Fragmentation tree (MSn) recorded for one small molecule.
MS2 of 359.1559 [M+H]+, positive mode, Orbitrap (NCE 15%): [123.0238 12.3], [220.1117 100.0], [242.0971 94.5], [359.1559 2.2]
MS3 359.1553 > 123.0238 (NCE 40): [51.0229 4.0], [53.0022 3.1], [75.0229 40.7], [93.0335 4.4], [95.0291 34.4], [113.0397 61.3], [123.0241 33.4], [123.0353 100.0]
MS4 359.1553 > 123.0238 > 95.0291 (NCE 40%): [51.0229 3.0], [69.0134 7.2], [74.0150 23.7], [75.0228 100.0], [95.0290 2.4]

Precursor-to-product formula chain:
C23H20FN2O+ -(C16H16N2)-> C7H4FO+ -(CO)-> C6H4F+
1. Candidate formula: C23H19FN2O
2. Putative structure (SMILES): O=C(NCC(c1ccccc1)c1c[nH]c2ccccc12)c1ccccc1F
